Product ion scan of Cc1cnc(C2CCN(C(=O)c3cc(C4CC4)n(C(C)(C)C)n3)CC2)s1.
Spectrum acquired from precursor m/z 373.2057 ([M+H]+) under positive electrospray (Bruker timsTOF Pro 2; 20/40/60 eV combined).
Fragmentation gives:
Peak m/z | Abundance | label
---: | ---: | ---:
77.0389 | 17 | 
135.0562 | 94 | C7H7N2O+
166.0694 | 13 | C9H12NS+
181.0800 | 7 | C9H13N2S+
183.0958 | 62 | C9H15N2S+
317.1436 | 100 | C16H21N4OS+
373.2063 | 41 | C20H29N4OS+
